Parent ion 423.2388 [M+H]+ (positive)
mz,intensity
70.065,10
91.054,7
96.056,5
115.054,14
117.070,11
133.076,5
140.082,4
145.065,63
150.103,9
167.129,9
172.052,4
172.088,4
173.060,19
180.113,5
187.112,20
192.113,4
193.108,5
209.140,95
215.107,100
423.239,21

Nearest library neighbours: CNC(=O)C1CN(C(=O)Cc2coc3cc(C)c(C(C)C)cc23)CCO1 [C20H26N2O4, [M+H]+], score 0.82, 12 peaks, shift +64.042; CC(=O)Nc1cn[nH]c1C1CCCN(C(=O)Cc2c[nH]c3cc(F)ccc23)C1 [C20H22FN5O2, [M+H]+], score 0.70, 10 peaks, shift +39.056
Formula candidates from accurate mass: C24H30N4O3 (-0.6 ppm), C19H31ClN8O (+1.4 ppm), C11H29F3N10O4 (-2.4 ppm); 41 CHNOPSFCl formulas within 5 ppm
Which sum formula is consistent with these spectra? C24H30N4O3
Product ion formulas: 215.107 C14H15O2+; 209.140 C10H17N4O+; 145.065 C10H9O+
Fingerprint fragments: 91.054 = benzyl/tropylium
Functional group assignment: amide; benzene ring; piperidine; furan; pyrazole
Write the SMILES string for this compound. CC(=O)Nc1cn[nH]c1C1CCCN(C(=O)Cc2coc3cc(C)c(C(C)C)cc23)C1
Instrument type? Orbitrap ID-X, MSn scans merged into one pseudo-MS2
Collision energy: stepped or merged NCE 20/30/40/60
